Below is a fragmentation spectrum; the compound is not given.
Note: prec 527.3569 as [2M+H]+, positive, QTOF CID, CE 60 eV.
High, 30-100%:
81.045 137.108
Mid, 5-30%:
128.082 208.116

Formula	C13H21N5O
Smiles	CCCc1nnc(NCc2cnn(C(C)(C)C)c2)o1
